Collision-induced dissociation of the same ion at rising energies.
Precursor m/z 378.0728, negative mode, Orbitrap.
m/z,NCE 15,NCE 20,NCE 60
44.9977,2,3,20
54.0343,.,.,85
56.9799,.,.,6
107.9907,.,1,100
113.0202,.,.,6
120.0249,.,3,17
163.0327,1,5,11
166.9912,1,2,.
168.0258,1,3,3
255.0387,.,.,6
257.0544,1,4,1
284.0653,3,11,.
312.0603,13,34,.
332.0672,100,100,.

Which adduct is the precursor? [M+HCOO]-. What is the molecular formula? C16H13F2N3OS. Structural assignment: Cn1nc(-c2cccs2)cc1C(=O)NCc1ccc(F)cc1F.
